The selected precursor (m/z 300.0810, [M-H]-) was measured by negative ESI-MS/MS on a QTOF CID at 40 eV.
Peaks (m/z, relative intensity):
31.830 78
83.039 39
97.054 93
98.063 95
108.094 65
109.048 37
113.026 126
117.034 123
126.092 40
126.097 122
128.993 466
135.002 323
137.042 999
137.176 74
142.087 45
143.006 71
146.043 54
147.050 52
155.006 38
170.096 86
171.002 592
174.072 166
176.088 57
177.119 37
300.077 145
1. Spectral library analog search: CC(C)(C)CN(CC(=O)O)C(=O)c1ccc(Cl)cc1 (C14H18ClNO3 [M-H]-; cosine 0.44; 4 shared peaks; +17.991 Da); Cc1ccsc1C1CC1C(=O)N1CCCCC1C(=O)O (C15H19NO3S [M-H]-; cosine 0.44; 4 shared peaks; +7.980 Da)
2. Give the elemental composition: C14H17ClFNO3
3. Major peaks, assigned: 174.072 C11H9FN-, 171.002 C8H5ClFO-, 137.042 C8H6FO-, 128.993 C6H3ClF-, 113.026 C5H5O3-
4. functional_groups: carboxylic acid, tertiary amine, benzene ring, morpholine, aryl fluoride, aryl chloride
5. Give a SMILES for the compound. C(C)C(C(=O)O)N1CCOC(c2ccc(F)cc2Cl)C1
